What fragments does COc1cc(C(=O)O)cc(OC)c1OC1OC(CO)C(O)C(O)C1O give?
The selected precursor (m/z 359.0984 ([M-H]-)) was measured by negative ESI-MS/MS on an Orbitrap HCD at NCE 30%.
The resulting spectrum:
**tall (30-100%)** 197.045
**medium (5-30%)** 153.055 182.021 138.031
